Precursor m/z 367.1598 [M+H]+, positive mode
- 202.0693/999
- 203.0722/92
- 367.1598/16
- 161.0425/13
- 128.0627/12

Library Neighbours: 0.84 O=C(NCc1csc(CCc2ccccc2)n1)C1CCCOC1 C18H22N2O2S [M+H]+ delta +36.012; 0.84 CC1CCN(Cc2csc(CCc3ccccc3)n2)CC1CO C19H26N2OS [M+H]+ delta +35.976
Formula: C20H22N4OS
Rdbe: 12
Smiles: C#CCCC1(CCC(=O)NC(C)c2ccc(-c3csc(C)n3)cc2)N=N1
Instrument: Bruker timsTOF Pro 2
Collision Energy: 20 eV
Ccs: 184.8
